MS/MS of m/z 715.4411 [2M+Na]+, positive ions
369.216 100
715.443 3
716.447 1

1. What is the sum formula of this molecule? C20H30N2O3
2. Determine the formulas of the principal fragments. 369.216 C20H30N2NaO3+
3. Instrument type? Bruker timsTOF Pro 2
4. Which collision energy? 20/40/60 eV combined
5. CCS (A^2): 269.1
